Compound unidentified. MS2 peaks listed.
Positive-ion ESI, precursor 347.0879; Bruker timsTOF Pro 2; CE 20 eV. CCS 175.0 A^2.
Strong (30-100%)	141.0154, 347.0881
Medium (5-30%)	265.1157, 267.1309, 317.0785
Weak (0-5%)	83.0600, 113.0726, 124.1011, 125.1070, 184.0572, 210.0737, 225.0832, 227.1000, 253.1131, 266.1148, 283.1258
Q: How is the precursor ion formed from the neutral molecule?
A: [M+H]+
Q: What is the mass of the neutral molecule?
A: 346.0799
Q: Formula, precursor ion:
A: C14H17F2N2O4S+
Q: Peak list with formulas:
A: 317.0785 C13H15F2N2O3S+, 225.0832 C11H11F2N2O+, 141.0154 C7H3F2O+
Q: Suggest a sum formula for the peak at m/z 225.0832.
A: C11H11F2N2O+
Q: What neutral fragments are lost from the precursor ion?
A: CH2O (formaldehyde) to 317.0785
Q: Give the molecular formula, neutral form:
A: C14H16F2N2O4S
Q: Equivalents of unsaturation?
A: 7
Q: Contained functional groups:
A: amide, sulfonamide, benzene ring, piperazine, aryl fluoride
Q: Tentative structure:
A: O=C(c1c(F)cccc1F)N1CCN(S(=O)(=O)C2COC2)CC1
